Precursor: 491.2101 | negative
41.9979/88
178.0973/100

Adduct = [M-H]-
Candidate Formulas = C27H29FN4O4 (+0.2 ppm), C21H36F4O6S (+1.0 ppm), C23H28N10OS (+1.1 ppm); 131 CHNOPSFCl formulas within 5 ppm
Formula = C27H29FN4O4
Precursor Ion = C27H28FN4O4-
Fragments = 41.9979 CNO-
Diagnostic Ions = 41.9979 = cyanate
Smiles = c1c2c(cc(OC)c1OC)C(c1ccc(F)cc1)N(C(=O)NC(C)C(=O)NCc1ccccn1)CC2
Instrument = Orbitrap ID-X
Collision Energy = 60% (normalized)
